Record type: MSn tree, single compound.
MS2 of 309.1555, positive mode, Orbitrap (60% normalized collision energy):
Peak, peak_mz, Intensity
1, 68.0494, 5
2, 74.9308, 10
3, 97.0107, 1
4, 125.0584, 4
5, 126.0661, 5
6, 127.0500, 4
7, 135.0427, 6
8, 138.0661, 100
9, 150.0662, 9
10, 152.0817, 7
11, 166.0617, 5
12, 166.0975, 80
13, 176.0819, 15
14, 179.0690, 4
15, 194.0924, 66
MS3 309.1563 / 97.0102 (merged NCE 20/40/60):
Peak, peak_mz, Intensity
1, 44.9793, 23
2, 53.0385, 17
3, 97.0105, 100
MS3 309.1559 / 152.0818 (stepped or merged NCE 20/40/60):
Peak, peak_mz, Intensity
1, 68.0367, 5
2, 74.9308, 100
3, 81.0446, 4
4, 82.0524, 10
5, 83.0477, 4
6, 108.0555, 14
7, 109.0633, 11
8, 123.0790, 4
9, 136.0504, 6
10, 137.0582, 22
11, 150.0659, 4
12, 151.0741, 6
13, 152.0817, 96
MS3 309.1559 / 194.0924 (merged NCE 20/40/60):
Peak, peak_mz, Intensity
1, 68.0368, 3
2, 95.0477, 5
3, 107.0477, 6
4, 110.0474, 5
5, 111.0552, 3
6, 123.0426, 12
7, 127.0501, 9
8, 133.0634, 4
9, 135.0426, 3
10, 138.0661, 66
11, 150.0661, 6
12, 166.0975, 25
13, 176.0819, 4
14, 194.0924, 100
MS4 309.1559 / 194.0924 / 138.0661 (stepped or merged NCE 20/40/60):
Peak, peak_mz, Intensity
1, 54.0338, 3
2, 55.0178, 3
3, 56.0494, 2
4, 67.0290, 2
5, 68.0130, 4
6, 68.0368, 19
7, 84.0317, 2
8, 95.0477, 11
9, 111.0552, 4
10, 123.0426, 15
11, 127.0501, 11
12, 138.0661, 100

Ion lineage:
C14H21N4O4+, minus C7H11NO3 gives C7H10N3O+
C14H21N4O4+, minus C5H9NO2 gives C9H12N3O2+, minus C3H4O gives C6H8N3O+
adduct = [M+H]+
formula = C14H20N4O4
smiles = C1CN(C(=O)C2CN(c3ncc(OC)cn3)CCO2)CCO1
